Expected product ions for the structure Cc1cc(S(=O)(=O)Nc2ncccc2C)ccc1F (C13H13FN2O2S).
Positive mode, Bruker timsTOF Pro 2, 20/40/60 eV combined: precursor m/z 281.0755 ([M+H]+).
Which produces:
large (>30%): m/z 108.0684 281.0761
medium (5-30%): m/z 80.0498 81.0574 83.0293 91.0420 107.0607 109.0451 173.0071 215.0979
small (<5%): m/z 200.0744 214.0894
CCS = 160.4
